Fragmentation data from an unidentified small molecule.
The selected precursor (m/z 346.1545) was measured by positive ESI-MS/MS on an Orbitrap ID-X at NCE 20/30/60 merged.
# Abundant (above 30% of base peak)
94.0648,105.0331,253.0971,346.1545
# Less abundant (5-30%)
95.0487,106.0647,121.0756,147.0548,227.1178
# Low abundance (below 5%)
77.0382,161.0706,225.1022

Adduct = [M+H]+
Neutral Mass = 345.1477
Precursor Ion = C21H20N3O2+
Fragments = 253.0971 C15H13N2O2+, 105.0331 C7H5O+, 94.0648 C6H8N+
Diagnostic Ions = 105.0331 = benzoyl, 77.0382 = phenyl
Formula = C21H19N3O2
Rdbe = 14
Groups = amide; urea; benzene ring
Smiles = Cc1cc(NC(=O)Nc2ccccc2)ccc1NC(=O)c1ccccc1
